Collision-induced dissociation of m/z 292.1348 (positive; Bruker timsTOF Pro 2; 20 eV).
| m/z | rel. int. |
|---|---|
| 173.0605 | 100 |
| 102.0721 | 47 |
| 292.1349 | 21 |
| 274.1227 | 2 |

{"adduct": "[M+H]+", "formula": "C16H18FNO3", "fragments": "102.0721 C5H9FN+", "rdbe": "8", "smiles": "CCc1ccc2occ(C(=O)N3CC(F)CC3CO)c2c1"}
